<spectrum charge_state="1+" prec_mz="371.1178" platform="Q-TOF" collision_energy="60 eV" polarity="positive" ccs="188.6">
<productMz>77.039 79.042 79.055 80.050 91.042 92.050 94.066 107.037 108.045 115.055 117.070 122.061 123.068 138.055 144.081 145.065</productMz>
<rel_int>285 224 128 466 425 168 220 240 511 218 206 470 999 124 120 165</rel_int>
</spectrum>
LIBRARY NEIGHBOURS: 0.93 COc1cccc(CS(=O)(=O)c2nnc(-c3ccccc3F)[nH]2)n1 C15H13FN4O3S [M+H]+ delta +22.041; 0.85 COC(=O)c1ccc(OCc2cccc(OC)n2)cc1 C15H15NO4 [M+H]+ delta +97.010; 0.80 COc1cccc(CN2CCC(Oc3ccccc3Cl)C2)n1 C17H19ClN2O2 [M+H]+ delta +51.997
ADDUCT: [M+H]+
CANDIDATE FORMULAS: C18H18N4O3S (+1.5 ppm), C15H16F6N2O2 (-2.9 ppm), C25H19ClO (-5.2 ppm); 124 CHNOPSFCl formulas within 10 ppm
FORMULA: C18H18N4O3S
DIAGNOSTIC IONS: 77.039 = phenyl
GROUPS: sulfone, methoxy, benzene ring, pyridine
SMILES: COc1cccc(CS(=O)(=O)c2nc(-c3ccc4c(c3)CCC4)n[nH]2)n1
